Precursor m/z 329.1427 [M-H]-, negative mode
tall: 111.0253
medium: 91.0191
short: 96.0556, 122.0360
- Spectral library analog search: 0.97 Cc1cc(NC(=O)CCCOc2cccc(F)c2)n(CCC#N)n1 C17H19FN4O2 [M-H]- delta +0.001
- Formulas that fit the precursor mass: C17H19FN4O2 (+2.3 ppm), C11H21F3N4O4 (-4.6 ppm), C18H28Cl2O (-5.3 ppm); 52 CHNOPSFCl formulas within 10 ppm
- Proposed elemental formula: C17H19FN4O2
- Which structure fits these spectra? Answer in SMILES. Cc1cc(NC(=O)CCCOc2ccccc2F)n(CCC#N)n1
- Which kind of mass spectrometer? Bruker timsTOF Pro 2
- Energy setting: 60 eV
- Collision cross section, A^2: 182.8
